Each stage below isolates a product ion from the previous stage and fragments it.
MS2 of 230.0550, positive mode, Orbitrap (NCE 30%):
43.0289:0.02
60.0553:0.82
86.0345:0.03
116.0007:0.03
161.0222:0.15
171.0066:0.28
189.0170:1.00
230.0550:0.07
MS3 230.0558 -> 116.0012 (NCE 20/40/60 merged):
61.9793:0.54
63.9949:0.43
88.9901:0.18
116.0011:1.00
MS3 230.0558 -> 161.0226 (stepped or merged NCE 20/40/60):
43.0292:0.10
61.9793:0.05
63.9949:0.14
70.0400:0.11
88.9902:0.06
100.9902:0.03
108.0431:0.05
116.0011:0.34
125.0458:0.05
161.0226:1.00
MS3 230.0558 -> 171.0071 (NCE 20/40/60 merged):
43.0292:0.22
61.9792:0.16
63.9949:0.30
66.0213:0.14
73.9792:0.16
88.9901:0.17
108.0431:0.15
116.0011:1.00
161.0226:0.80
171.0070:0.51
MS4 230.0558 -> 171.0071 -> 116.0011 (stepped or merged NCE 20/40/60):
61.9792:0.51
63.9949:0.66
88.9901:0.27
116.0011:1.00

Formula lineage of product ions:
C6H9ClN7O+ -(CH5N3)-> C5H4ClN4O+ -(C2HNO)-> C3H3ClN3+
adduct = [M+H]+
formula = C6H8ClN7O
class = Pyrazines
name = Amiloride
smiles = c1(Cl)nc(C(=O)N=C(N)N)c(N)nc1N
